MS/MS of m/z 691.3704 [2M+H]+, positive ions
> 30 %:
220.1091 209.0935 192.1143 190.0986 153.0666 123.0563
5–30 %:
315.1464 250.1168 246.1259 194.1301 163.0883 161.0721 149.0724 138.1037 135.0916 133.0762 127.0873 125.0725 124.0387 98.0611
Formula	C17H23N5O3
Fragments	220.1091 C11H14N3O2+; 192.1143 C10H14N3O+; 153.0666 C7H9N2O2+
Smiles	CCc1onc(C)c1NC(=O)C1CC(=O)N(C)C1c1cnn(C)c1C
Instrument	Bruker timsTOF Pro 2
Collision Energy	60 eV
Ccs	249.0
